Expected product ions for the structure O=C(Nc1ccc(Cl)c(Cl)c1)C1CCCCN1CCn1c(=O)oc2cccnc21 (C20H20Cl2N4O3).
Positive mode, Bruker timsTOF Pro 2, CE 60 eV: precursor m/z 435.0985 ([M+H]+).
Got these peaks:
<mz>78.0344 82.0657 92.0504 110.0971 117.0455 119.0611 126.0917 135.0562 163.0510 218.0925 246.1245</mz>
<I>102 100 138 999 22 429 39 103 811 39 372</I>
<annotation>"C5H4N+" "C5H8N+" "C6H6N+" "C7H12N+" "C7H5N2+" "C7H7N2+" "C7H12NO+" "C7H7N2O+" "C8H7N2O2+" "C11H12N3O2+" "C13H16N3O2+"</annotation>
